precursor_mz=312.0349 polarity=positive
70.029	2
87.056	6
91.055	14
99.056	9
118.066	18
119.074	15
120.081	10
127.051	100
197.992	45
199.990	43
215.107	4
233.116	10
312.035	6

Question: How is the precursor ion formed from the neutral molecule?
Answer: [M+H]+
Question: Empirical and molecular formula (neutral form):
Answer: C12H14BrN3O2
Question: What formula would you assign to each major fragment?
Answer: 197.992 C8H9BrN+, 127.051 C5H7N2O2+, 119.074 C8H9N+, 118.066 C8H8N+, 91.055 C7H7+
Question: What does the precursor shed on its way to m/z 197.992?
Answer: C4H6N2O2
Question: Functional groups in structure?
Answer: amide, imide, aniline nitrogen, urea, benzene ring, aryl bromide
Question: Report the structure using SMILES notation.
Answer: Cc1ccc(NCC(=O)N2CCNC2=O)c(Br)c1
Question: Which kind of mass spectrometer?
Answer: Bruker timsTOF Pro 2
Question: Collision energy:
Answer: 20/40/60 eV combined
Question: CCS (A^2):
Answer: 160.6
